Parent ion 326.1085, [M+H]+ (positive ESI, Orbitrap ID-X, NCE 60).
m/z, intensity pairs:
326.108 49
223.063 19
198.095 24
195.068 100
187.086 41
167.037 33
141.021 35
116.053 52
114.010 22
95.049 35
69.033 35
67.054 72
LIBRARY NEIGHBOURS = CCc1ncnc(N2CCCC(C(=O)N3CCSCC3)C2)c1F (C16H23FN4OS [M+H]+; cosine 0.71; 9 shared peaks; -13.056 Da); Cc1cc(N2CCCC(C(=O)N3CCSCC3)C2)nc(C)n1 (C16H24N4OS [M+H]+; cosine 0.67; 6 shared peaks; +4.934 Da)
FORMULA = C15H20ClN3OS
PRECURSOR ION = C15H21ClN3OS+
SMILES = O=C(C1CCCN(c2ccncc2Cl)C1)N1CCSCC1
NAME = 4-[1-(3-chloropyridin-4-yl)piperidine-3-carbonyl]thiomorpholine
